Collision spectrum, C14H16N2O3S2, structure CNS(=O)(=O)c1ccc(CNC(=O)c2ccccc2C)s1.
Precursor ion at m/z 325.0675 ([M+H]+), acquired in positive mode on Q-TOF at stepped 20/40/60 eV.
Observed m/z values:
Strong [> 30 %] at m/z 119.0500 [C8H7O+], 126.0380, 189.9999 [C6H8NO2S2+].
Medium [5–30 %] at m/z 91.0549 [C7H7+].
Weak [≤ 5 %] at m/z 85.0115 [C4H5S+], 97.0108 [C5H5S+], 246.0589.
CCS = 177.4
